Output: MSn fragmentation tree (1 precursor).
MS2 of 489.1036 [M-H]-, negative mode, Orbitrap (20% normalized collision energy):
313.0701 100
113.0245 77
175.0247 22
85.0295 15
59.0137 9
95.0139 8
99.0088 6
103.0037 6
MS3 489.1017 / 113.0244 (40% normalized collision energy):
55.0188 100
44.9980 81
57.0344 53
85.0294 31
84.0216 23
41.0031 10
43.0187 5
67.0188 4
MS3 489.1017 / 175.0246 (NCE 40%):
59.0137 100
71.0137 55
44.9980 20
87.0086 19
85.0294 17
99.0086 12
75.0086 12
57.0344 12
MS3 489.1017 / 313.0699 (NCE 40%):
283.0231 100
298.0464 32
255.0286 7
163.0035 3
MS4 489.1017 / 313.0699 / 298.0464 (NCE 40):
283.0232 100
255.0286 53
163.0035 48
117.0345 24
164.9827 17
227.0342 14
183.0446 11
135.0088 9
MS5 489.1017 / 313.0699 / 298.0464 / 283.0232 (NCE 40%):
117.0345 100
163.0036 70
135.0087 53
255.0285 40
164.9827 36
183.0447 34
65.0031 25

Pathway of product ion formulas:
C23H21O12-, minus C18H16O9 gives C5H5O3-
C23H21O12-, minus C17H14O6 gives C6H7O6-
C23H21O12-, minus C6H8O6 gives C17H13O6-, minus CH3 gives C16H10O6-, minus CH3 gives C15H7O6-
Q: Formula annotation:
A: C23H22O12
Q: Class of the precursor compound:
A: Flavonoids / Flavonoid glycosides
Q: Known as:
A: Comanthoside B
Q: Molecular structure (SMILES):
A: COc1ccc(-c2cc(=O)c3c(O)c(OC)c(OC4OC(C(=O)O)C(O)C(O)C4O)cc3o2)cc1
Q: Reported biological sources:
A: Comanthosphace japonica
